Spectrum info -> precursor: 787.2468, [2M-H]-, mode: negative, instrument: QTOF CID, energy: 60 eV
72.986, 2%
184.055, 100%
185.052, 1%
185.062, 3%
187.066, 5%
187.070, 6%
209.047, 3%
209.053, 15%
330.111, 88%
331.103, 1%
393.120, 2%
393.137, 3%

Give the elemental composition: C18H20F2N4O2S
Connectivity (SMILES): O=C(Nc1nnc(C2CCOCC2)s1)NC1(c2ccc(F)cc2F)CCC1
